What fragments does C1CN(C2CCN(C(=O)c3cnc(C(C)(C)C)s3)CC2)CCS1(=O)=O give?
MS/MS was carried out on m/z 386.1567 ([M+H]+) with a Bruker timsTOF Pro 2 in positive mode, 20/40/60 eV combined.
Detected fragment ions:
```
386.1576   100 (C17H28N3O3S2+)
168.0485   69 (C8H10NOS+)
140.0536   19 (C7H10NS+)
251.1217   15 (C13H19N2OS+)
83.9909   8 (C3H2NS+)
174.0592   5 (C7H12NO2S+)
111.9854   3 (C4H2NOS+)
```
CCS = 191.1
